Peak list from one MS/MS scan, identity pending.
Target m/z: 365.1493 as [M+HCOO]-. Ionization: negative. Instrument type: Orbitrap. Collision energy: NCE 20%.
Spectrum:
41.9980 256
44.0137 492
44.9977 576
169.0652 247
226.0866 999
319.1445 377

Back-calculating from [M+HCOO]-, 365.1493 - 44.9982 yields a neutral mass of 320.1511 Da.
Accurate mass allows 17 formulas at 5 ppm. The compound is C20H20N2O2 (-4.3 ppm, 12 rings plus double bonds).
Identify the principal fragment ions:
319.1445 C20H19N2O2-, loss of formic acid from the adduct (CH2O2)
226.0866 C14H12NO2-, loss of C7H9NO2
169.0652 C12H9O-, loss of C9H12N2O3
44.0137 CH2NO-, loss of C20H19NO3
41.9980 CNO-, loss of C20H21NO3; cyanate
Here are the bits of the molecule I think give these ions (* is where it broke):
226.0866 *C(=O)NCCC(O)c1cccc2ccccc12
169.0652 *CC(O)c1cccc2ccccc12
The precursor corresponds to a C20H20N2O2 species with structure O=C(NCCC(O)c1cccc2ccccc12)Nc1ccccc1.
